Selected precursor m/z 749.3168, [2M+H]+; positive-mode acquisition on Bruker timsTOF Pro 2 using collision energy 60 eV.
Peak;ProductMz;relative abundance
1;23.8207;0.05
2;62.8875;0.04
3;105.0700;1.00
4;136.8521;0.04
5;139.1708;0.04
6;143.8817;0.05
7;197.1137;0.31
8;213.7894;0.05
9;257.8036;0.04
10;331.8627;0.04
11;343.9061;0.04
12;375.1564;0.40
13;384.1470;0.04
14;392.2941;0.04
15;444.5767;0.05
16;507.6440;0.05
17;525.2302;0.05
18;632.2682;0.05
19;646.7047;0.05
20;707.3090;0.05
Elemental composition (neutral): C22H19FN4O
Unsaturation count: 15
Assigned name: 6-fluoro-N-[(2-methylphenyl)methyl]-N-[(pyridin-3-yl)methyl]-1H-1,3-benzodiazole-4-carboxamide
What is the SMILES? Cc1ccccc1CN(Cc1cccnc1)C(=O)c1cc(F)cc2[nH]cnc12
